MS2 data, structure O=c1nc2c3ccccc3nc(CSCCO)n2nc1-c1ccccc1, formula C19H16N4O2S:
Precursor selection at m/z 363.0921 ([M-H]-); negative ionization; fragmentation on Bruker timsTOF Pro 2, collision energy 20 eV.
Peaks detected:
High (>30%): [215.0160	318.0587	363.0924 [C19H15N4O2S-]]
Mid (5-30%): [216.0598	260.0503	273.0745	287.0935 [C17H11N4O-]	335.0606]
Low (<5%): [289.1095 [C17H13N4O-]	302.0819	303.0890]
